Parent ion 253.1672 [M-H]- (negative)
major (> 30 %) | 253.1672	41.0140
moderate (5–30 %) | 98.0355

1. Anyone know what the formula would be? C12H22N4O2
2. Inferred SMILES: CCCCC(CC)CNC(=O)c1nn(C)c(=O)[nH]1
3. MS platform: Orbitrap ID-X
4. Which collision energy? 20% (normalized)
